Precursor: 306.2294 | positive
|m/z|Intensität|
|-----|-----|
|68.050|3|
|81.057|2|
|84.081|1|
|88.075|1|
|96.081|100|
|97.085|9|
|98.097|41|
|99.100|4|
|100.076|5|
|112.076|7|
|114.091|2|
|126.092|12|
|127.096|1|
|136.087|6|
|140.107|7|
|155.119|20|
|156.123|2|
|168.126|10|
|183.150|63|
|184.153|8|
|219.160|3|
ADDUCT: [M+H]+
NEUTRAL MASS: 305.2216
CANDIDATE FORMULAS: C16H27N5O (+1.8 ppm), C13H28FN5O2 (-1.9 ppm), C16H35NS2 (+3.4 ppm), C14H32N3O2P (-3.6 ppm); 7 CHNOPSFCl formulas within 10 ppm
FORMULA: C16H27N5O
FRAGMENTS: 183.150 C10H19N2O+, 155.119 C8H15N2O+, 140.107 C8H14NO+, 136.087 C7H10N3+, 126.092 C7H12NO+, 112.076 C6H10NO+, 98.097 C6H12N+, 96.081 C6H10N+
DIAGNOSTIC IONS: 100.076 = methylene-morpholinium
NAME: 4-[(2R,3R)-2-methyl-1-({5H,6H,7H,8H-[1,2,4]triazolo[4,3-a]pyridin-3-yl}methyl)pyrrolidin-3-yl]morpholine
SMILES: CC1C(N2CCOCC2)CCN1Cc1nnc2n1CCCC2
INSTRUMENT: Bruker timsTOF Pro 2
COLLISION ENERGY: 40 eV
CCS: 170.4
